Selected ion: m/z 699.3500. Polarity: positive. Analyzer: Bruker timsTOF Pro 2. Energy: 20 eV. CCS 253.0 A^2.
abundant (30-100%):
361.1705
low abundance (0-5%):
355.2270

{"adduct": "[2M+Na]+", "neutral_mass": "338.1806", "formula": "C18H24F2N2O2"}
